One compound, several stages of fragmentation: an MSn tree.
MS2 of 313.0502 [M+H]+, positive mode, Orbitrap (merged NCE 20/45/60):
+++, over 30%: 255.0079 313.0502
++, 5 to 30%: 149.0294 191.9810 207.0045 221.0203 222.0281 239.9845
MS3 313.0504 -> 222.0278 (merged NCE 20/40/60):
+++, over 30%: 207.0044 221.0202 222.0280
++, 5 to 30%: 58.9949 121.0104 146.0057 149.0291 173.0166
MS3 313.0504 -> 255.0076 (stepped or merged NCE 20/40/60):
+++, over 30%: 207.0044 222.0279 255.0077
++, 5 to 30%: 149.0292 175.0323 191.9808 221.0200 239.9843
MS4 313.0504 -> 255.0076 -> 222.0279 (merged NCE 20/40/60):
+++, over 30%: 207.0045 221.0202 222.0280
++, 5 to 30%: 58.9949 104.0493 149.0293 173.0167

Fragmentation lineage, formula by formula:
C13H17N2OS3+ -(C3H7OS)-> C10H10N2S2+
C13H17N2OS3+ -(C3H6O)-> C10H11N2S3+ -(HS)-> C10H10N2S2+
formula	C13H16N2OS3
smiles	C1OC(C)(C)Cc2c1sc1nc(SC)nc(SC)c21
name	6,6-dimethyl-2,4-bis(methylsulfanyl)-5,8-dihydro-6H-pyrano[4',3':4,5]thieno[2,3-d]pyrimidine
